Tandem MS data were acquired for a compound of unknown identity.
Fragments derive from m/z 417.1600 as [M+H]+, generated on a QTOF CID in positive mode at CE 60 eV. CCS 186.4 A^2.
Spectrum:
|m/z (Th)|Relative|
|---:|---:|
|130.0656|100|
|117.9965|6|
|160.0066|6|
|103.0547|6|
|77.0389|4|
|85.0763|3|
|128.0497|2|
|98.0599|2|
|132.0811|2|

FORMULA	C20H24N4O4S
SMILES	Cc1noc(C)c1S(=O)(=O)N1CCN(C(=O)CCn2ccc3ccccc32)CC1
NAME	1-{4-[(3,5-dimethyl-1,2-oxazol-4-yl)sulfonyl]piperazin-1-yl}-3-(1H-indol-1-yl)propan-1-one
